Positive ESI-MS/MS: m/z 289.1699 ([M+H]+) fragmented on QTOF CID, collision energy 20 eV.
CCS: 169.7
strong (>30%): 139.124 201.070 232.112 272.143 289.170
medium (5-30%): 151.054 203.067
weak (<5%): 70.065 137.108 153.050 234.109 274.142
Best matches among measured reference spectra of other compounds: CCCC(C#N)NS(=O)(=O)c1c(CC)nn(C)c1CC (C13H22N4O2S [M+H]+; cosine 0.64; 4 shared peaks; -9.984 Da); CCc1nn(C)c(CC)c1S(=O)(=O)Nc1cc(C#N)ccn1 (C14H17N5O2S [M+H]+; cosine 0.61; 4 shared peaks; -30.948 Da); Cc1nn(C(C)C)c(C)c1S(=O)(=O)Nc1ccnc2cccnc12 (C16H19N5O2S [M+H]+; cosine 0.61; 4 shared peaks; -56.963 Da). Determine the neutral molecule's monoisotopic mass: 288.1620. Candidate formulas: C10H18F2N8 (+1.3 ppm), C12H24N4O2S (+2.2 ppm), C7H19F3N8O (-2.7 ppm), C9H23ClF2N6 (-5.1 ppm), C14H25ClN2O2 (+7.5 ppm); 14 CHNOPSFCl formulas within 10 ppm. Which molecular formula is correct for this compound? C12H24N4O2S. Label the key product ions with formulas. 272.143 C12H22N3O2S+; 232.112 C9H18N3O2S+; 201.070 C8H13N2O2S+; 139.124 C8H15N2+. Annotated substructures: primary amine; sulfonamide; pyrazole. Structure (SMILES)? c1(S(=O)(=O)N(C)C(C)CN)c(CC)nn(C)c1CC.
